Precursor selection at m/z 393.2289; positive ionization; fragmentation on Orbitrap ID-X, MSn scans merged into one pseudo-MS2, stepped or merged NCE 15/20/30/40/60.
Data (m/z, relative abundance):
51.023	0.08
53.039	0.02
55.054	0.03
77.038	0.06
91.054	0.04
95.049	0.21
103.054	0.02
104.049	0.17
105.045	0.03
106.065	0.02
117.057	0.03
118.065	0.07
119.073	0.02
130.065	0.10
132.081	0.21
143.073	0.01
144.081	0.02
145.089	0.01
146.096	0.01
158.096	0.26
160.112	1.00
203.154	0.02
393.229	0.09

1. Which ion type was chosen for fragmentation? [M+H]+
2. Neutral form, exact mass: 392.2212
3. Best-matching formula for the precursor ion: C23H29N4O2+
4. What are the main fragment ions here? 160.112 C11H14N+; 158.096 C11H12N+; 132.081 C9H10N+; 130.065 C9H8N+; 104.049 C7H6N+
5. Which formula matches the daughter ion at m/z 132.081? C9H10N+
6. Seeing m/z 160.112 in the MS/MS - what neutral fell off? C12H15N3O2
7. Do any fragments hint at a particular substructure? 77.038 = phenyl
8. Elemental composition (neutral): C23H28N4O2
9. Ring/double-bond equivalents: 12
10. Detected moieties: carboxylic acid, tertiary amine, aniline nitrogen, benzene ring, piperidine, imidazole
11. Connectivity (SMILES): CCn1c(CN(C)C2CCCN(c3ccccc3)C2)nc2cc(C(=O)O)ccc21
